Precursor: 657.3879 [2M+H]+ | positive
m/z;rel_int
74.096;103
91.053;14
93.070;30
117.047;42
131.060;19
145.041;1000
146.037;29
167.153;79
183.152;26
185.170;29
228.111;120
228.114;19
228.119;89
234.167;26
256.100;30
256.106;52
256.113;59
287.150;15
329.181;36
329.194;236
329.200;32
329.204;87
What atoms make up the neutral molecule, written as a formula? C18H24N4O2. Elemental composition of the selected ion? C36H49N8O4+. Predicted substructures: amide; benzene ring; piperidine; pyrazole. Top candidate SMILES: CC(C)N(C)C(=O)C1CCN(C(=O)c2cccc3[nH]ncc23)CC1. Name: 1-(1H-indazole-4-carbonyl)-N-methyl-N-(propan-2-yl)piperidine-4-carboxamide. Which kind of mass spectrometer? Bruker timsTOF Pro 2. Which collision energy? 60 eV. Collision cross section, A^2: 266.4.
